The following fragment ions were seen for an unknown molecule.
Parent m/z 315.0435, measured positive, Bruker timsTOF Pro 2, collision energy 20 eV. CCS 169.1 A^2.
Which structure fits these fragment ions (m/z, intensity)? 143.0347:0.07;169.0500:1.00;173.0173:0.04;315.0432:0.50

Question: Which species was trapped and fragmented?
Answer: [M+H]+
Question: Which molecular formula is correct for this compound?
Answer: C14H12ClFO5
Question: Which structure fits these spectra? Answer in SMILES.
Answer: O=c1cc(CO)occ1OCCOc1ccc(Cl)c(F)c1
